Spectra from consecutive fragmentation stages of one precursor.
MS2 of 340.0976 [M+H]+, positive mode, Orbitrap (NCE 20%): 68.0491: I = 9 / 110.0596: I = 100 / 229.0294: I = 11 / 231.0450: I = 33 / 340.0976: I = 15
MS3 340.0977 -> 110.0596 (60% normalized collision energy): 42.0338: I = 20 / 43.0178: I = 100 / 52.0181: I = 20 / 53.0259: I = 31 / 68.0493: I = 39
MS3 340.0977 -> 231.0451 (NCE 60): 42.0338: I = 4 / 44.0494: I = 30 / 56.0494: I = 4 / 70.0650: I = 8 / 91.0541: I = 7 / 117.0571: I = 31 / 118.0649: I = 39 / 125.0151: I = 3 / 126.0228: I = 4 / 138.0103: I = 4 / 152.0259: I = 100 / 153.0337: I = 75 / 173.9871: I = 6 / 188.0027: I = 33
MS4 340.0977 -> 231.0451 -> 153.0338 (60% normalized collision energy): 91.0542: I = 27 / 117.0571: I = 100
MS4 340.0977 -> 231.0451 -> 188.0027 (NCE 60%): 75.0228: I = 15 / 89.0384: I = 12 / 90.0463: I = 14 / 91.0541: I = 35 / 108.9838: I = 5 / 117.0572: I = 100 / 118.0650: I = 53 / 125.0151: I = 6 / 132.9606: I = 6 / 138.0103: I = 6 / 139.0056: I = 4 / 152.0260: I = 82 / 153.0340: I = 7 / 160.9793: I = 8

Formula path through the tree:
C16H20Cl2N3O+ -(C10H12Cl2N2)-> C6H8NO+
C16H20Cl2N3O+ -(C6H7NO)-> C10H13Cl2N2+ -(C2H5ClN)-> C8H8ClN+
C16H20Cl2N3O+ -(C6H7NO)-> C10H13Cl2N2+ -(C2H5N)-> C8H8Cl2N+
1. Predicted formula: C16H19Cl2N3O
2. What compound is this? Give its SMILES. Cc1noc(C)c1CN1CCN(c2cccc(Cl)c2Cl)CC1
